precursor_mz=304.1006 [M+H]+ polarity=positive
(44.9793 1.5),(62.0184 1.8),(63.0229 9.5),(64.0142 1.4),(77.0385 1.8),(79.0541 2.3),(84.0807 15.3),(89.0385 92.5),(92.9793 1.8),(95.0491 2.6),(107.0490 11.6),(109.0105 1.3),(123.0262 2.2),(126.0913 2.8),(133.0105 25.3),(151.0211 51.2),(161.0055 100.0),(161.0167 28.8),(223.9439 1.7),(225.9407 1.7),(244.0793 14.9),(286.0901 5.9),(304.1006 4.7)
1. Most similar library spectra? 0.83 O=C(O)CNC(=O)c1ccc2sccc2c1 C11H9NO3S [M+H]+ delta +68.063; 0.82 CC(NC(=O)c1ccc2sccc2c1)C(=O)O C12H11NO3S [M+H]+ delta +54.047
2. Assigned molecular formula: C16H17NO3S
3. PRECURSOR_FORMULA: C16H18NO3S+
4. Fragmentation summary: 286.0901 C16H16NO2S+; 244.0793 C14H14NOS+; 161.0055 C9H5OS+; 133.0105 C8H5S+; 107.0490 C7H7O+; 84.0807 C5H10N+; 63.0229 C5H3+
5. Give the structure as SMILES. O=C(O)CC1CCCCN1C(=O)c1cccc2ccsc12
6. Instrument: Orbitrap ID-X, MSn scans merged into one pseudo-MS2
7. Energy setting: merged NCE 20/30/40/60
